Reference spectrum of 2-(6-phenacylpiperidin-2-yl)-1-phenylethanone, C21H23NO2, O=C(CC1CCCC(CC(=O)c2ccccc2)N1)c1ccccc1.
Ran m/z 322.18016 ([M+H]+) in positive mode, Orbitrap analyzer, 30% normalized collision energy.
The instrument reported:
# tall
82.06470 [C5H8N+], 202.12258 [C13H16NO+]
# short
181.06461
